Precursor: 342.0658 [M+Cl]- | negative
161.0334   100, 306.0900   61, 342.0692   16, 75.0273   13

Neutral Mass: 307.0966
Formula: C12H16F3N3OS
Smiles: CC(C)SCCNC(=O)Nc1cc(C(F)(F)F)ccn1
Name: 3-[2-(propan-2-ylsulfanyl)ethyl]-1-[4-(trifluoromethyl)pyridin-2-yl]urea
Instrument: Orbitrap ID-X
Collision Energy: stepped or merged NCE 15/20/60
